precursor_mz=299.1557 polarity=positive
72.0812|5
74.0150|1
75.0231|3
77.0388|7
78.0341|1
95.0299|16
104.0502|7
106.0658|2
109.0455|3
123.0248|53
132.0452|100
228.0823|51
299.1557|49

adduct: [M+H]+
candidate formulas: C10H21ClF2N6 (0.0 ppm), C18H19FN2O (+0.9 ppm), C8H17F3N8O (+2.3 ppm), C15H20F2N2O2 (-2.9 ppm), C10H26N4O2S2 (-4.3 ppm); 27 CHNOPSFCl formulas within 10 ppm
formula: C18H19FN2O
fragments: 228.0823 C14H11FNO+, 132.0452 C8H6NO+, 123.0248 C7H4FO+
groups: amide, tertiary amine, benzene ring, pyrrolidine, aryl fluoride
smiles: C1CCCN1Cc1ccccc1NC(=O)c1ccccc1F
instrument: Bruker timsTOF Pro 2
collision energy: 20/40/60 eV combined
ccs: 166.9
